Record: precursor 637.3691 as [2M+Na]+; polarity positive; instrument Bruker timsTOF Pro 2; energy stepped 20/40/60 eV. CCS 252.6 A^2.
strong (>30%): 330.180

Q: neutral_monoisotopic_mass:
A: 307.1896
Q: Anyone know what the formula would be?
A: C16H25N3O3
Q: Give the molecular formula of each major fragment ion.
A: 330.180 C16H25N3NaO3+
